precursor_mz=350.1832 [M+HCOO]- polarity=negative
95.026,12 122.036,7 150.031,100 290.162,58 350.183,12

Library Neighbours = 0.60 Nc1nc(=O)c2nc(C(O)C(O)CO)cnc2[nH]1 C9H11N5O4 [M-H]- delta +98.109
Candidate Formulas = C15H23N5O2 (-0.6 ppm), C12H24FN5O3 (-4.3 ppm), C13H28N3O3P (-6.0 ppm), C14H28ClN3O2 (-6.6 ppm), C15H28FNO2S (+8.3 ppm); 10 CHNOPSFCl formulas within 10 ppm
Formula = C15H23N5O2
Fragments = 290.162 C14H20N5O2-; 150.031 C6H4N3O2-; 122.036 C5H4N3O-; 95.026 C4H3N2O-
Rdbe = 7
Groups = methoxy; tertiary amine; urea; pyrrolidine; pyrimidine
Smiles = O=C(NCc1nccc(OC)n1)N1CCC2(CCN(C)C2)C1
Instrument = Bruker timsTOF Pro 2
Collision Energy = 20/40/60 eV combined
Ccs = 182.6
